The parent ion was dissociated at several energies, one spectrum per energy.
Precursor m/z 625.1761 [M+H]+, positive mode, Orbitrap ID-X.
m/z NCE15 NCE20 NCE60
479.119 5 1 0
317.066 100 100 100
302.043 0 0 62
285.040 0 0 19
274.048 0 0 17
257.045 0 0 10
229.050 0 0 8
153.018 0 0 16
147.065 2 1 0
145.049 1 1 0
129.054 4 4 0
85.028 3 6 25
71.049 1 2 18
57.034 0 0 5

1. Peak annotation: 317.066 C16H13O7+, 302.043 C15H10O7+, 285.040 C15H9O6+, 274.048 C14H10O6+, 153.018 C7H5O4+, 85.028 C4H5O2+, 71.049 C4H7O+
2. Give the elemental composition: C28H32O16
3. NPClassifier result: Shikimates and Phenylpropanoids > Flavonoids
4. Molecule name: Isorhamnetin 3-neohesperidoside
5. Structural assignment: COc1cc(-c2oc3cc(O)cc(O)c3c(=O)c2OC2OC(CO)C(O)C(O)C2OC2OC(C)C(O)C(O)C2O)ccc1O
6. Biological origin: Calendula officinalis, Zea mays
